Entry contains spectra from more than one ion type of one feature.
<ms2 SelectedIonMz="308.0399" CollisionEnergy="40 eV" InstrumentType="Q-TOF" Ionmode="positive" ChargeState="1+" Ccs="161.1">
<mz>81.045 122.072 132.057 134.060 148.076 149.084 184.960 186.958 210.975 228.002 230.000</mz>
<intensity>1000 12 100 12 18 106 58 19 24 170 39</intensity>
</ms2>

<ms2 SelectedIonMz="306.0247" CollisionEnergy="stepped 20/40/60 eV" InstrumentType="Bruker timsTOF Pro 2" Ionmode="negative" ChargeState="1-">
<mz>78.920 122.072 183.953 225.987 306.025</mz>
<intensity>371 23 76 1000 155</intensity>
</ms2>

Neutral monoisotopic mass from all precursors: 307.0326 from 308.0399 as [M+H]+, 307.0320 from 306.0247 as [M-H]-.
- Deduce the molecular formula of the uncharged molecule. C13H14BrN3O
- Major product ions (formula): from the [M+H]+ precursor, 228.002 C9H11BrNO+; 184.960 C7H6BrO+; 149.084 C9H11NO+; 132.057 C7H6N3+; 81.045 C4H5N2+
- Annotated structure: Brc1ccc2c(c1)CN(Cc1c[nH]cn1)CCO2
